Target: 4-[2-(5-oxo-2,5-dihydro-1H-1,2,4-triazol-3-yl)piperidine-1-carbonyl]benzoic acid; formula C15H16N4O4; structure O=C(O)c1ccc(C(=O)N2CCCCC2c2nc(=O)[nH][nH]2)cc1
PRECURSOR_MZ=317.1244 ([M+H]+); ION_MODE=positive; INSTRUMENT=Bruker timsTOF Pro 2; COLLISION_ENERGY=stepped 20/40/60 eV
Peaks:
peaks = [(317.1244,42),(299.1145,64),(167.0932,3),(152.0812,6),(149.0234,100),(121.0287,33),(103.0187,3),(93.0338,3)]
Ion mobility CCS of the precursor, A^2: 173.7
